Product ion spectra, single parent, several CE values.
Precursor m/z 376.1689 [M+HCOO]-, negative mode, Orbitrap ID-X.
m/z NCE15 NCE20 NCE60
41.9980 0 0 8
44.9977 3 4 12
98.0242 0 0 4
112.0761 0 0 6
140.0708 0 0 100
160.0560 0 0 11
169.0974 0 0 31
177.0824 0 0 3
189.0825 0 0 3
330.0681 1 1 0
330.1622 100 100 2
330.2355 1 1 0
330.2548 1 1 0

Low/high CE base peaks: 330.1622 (C18H21FN3O2-) / 140.0708 (C7H10NO2-).
Molecular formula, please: C18H22FN3O2. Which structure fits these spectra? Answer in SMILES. CC(C)NC(=O)C1CC(=O)N(CCc2c[nH]c3ccc(F)cc23)C1. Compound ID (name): 1-[2-(5-fluoro-1H-indol-3-yl)ethyl]-5-oxo-N-(propan-2-yl)pyrrolidine-3-carboxamide.
